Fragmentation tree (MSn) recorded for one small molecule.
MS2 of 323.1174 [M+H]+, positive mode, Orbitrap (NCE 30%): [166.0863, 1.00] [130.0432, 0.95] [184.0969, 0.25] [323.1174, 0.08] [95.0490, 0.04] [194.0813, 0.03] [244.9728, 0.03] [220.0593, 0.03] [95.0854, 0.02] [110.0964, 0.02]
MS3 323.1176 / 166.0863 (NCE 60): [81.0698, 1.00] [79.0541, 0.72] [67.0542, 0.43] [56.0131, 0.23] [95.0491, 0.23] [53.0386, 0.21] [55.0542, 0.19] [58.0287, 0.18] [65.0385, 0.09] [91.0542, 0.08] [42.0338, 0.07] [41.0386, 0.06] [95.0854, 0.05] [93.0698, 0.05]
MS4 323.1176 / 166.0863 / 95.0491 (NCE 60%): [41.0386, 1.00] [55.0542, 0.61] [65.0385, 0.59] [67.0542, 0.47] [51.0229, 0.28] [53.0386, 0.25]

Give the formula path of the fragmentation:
C14H19N4O3S+, minus C5H7N3OS gives C9H12NO2+, minus C3H5NO gives C6H7O+
Formula	C14H18N4O3S
Smiles	CCc1nnc(NC(=O)CN2C(=O)C3CCCCC3C2=O)s1
